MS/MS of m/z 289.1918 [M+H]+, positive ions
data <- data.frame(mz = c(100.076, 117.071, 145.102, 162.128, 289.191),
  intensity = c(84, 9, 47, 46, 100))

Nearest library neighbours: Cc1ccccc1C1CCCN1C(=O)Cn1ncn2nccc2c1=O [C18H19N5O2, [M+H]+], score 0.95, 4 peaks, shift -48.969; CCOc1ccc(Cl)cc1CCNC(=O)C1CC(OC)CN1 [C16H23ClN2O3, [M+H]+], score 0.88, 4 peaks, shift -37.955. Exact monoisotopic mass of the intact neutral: 288.1838. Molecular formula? C17H24N2O2. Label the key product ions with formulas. 162.128 C11H16N+, 145.102 C11H13+, 100.076 C5H10NO+. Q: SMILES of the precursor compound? Cc1ccccc1C1(CNC(=O)C2NCCOC2C)CC1. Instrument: Bruker timsTOF Pro 2. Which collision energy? 20 eV. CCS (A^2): 164.2.
